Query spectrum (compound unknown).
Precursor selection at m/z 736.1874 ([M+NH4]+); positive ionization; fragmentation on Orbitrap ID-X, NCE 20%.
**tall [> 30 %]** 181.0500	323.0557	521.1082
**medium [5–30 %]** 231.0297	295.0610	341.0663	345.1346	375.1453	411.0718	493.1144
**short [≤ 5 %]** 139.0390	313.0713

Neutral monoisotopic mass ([M+NH4]+): 736.1874 - 18.0338 = 718.1536 Da
Candidate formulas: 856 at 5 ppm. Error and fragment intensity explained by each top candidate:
C42H22N8O3S 0.0 ppm, 100%
C36H21F3N8O6 -0.1 ppm, 100%
C42H28ClN4O4P -0.1 ppm, 100%
C31H27N8O11P -0.2 ppm, 100%
C36H30O16 +0.3 ppm, 100%
Equal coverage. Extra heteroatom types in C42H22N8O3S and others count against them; C36H30O16 stands (+0.3 ppm, RDBE 22).
Sub-formulas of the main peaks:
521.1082 C27H21O11+, loss of C9H13NO5
493.1144 C26H21O10+, loss of C10H13NO6
411.0718 C21H15O9+, loss of C15H19NO7
341.0663 C18H13O7+, loss of C18H21NO9
323.0557 C18H11O6+, loss of C18H23NO10
313.0713 C17H13O6+, loss of C19H21NO10
295.0610 C17H11O5+, loss of C19H23NO11
231.0297 C12H7O5+, loss of C24H27NO11
181.0500 C9H9O4+, loss of C27H25NO12
Assign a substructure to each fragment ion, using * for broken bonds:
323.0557 *C(=O)C=Cc1ccc(O)c2c1C(C(*)=O)C(c1ccc(O)c(O)c1)O2
What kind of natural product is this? Shikimates and Phenylpropanoids > Lignans
Anyone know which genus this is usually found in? Salvia
Pretty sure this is Salvianolic acid B, C36H30O16, SMILES O=C(C=Cc1ccc(O)c2c1C(C(=O)OC(Cc1ccc(O)c(O)c1)C(=O)O)C(c1ccc(O)c(O)c1)O2)OC(Cc1ccc(O)c(O)c1)C(=O)O.
